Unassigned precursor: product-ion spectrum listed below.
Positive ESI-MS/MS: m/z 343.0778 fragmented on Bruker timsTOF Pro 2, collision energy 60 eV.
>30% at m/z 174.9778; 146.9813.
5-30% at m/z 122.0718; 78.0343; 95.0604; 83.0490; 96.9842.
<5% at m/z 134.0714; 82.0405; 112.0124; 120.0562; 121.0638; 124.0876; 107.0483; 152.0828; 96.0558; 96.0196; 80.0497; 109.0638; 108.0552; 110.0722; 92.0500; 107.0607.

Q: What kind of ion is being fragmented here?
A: [M+H]+
Q: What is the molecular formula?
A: C14H13ClF2N4O2
Q: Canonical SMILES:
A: O=C(NCC1CCOC1c1ncn[nH]1)c1ccc(F)c(Cl)c1F
